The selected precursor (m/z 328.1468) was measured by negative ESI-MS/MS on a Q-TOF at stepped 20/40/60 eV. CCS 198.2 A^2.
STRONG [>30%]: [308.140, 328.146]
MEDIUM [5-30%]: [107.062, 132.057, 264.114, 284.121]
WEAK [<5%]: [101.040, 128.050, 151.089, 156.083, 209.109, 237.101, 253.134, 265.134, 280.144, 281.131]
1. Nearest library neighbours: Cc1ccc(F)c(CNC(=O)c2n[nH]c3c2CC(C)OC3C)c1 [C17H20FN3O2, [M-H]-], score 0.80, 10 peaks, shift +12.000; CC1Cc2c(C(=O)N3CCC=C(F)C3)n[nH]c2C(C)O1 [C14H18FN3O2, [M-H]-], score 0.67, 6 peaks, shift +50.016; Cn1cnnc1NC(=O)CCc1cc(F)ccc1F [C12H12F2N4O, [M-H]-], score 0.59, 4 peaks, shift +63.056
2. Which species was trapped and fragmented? [M-H]-
3. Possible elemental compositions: C18H20FN3O2 (+0.4 ppm), C11H17F2N9O (+5.1 ppm), C14H26ClF2NO3 (-8.7 ppm), C12H27NO7S (+9.9 ppm); 40 CHNOPSFCl formulas within 10 ppm
4. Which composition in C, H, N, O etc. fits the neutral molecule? C18H20FN3O2
5. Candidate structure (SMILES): CC1Cc2c(C(=O)N3CCc4cccc(F)c4C3)n[nH]c2C(C)O1
